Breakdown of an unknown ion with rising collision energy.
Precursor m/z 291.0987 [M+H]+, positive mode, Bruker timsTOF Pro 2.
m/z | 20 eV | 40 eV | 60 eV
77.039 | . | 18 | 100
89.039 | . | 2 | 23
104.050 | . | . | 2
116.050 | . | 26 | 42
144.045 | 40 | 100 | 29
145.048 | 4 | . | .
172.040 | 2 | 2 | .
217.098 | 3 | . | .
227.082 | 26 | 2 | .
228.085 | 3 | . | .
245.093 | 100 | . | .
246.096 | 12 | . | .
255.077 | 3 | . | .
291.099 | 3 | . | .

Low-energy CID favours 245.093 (C13H13N2O3+), whereas high-energy CID favours 77.039 (C6H5+).
1. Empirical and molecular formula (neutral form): C14H14N2O5
2. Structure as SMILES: CC(O)(CNC(=O)c1cc(-c2ccccc2)no1)C(=O)O
